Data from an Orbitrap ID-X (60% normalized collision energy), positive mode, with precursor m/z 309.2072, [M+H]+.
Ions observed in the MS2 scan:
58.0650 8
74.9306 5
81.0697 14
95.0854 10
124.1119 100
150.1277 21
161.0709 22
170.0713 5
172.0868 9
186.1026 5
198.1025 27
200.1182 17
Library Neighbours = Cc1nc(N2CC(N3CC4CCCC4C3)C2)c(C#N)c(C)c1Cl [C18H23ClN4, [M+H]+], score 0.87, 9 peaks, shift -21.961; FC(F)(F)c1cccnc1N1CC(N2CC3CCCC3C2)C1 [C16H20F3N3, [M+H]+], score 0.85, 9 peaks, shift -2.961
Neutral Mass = 308.2001
Formula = C19H24N4
Fragments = 200.1182 C12H14N3+, 198.1025 C12H12N3+, 172.0868 C10H10N3+, 150.1277 C10H16N+, 124.1119 C8H14N+, 95.0854 C7H11+, 81.0697 C6H9+, 58.0650 C3H8N+
Rdbe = 10
Smiles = C1C2CCCC2CN1C1CN(c2nc3c(cc2C#N)CCC3)C1
